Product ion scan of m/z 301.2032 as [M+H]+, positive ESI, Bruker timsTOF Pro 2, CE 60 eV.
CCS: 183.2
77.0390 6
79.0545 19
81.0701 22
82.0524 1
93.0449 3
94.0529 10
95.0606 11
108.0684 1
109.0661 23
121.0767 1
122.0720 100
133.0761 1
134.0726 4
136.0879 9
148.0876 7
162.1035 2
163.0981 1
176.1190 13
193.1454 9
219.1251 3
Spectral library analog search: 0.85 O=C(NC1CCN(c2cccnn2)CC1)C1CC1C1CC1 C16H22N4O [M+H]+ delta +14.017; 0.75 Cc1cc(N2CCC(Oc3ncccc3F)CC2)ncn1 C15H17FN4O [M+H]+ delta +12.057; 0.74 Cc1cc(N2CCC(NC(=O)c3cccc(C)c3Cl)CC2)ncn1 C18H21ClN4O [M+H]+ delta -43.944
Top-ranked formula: C17H24N4O
Structure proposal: Cc1cc(N2CCC(NC(=O)C3C4CCCC43)CC2)ncn1
